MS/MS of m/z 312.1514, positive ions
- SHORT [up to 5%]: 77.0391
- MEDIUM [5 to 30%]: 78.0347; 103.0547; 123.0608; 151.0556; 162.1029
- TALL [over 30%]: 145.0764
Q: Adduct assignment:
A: [M+H]+
Q: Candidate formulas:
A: C18H18FN3O (+2.4 ppm), C11H26N3O3PS (+2.8 ppm), C13H21N5O2S (+8.1 ppm); 28 CHNOPSFCl formulas within 10 ppm
Q: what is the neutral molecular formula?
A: C18H18FN3O
Q: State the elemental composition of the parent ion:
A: C18H19FN3O+
Q: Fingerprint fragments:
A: 77.0391 = phenyl
Q: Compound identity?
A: 6-fluoro-N-(1-{imidazo[1,2-a]pyridin-2-yl}ethyl)-3,4-dihydro-2H-1-benzopyran-4-amine
Q: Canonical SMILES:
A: CC(NC1CCOc2ccc(F)cc21)c1cn2ccccc2n1
Q: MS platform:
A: Bruker timsTOF Pro 2
Q: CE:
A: 20/40/60 eV combined
Q: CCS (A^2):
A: 165.5
